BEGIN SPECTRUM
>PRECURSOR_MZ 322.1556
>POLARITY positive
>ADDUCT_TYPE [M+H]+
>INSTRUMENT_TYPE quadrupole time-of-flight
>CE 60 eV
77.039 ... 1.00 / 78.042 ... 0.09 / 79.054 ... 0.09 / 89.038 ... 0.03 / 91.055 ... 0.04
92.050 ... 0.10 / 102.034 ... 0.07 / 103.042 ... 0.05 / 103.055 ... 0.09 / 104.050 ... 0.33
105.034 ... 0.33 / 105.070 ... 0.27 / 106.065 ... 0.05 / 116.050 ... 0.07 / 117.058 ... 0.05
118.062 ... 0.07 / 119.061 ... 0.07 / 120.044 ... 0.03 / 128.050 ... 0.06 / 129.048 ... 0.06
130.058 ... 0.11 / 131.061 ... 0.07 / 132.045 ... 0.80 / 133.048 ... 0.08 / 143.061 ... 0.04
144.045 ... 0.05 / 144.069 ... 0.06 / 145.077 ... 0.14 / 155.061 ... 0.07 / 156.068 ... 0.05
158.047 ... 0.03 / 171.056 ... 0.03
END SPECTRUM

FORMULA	C19H19N3O2
SMILES	O=C(NCc1ccc(C)cc1)c1ccccc1NCc1ccon1
